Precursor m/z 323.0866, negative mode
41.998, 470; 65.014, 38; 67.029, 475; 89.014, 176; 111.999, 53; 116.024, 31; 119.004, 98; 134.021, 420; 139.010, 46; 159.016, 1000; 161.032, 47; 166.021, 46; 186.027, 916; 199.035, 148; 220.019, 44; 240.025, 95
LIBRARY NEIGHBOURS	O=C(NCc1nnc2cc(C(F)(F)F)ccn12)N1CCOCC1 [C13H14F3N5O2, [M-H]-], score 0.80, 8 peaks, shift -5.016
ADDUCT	[M-H]-
CANDIDATE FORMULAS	C15H17FN2O3S (-1.6 ppm), C13H11F3N6O (-2.4 ppm), C8H17FN8OS2 (-3.7 ppm), C10H20F4N2OS2 (-4.4 ppm); 39 CHNOPSFCl formulas within 5 ppm
FORMULA	C13H11F3N6O
FRAGMENTS	186.027 C7H3F3N3-, 67.029 C3H3N2-, 41.998 CNO-
SMILES	O=C(Cn1ccnc1)NCc1nnc2cc(C(F)(F)F)ccn12
INSTRUMENT	Orbitrap ID-X
COLLISION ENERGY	60% (normalized)
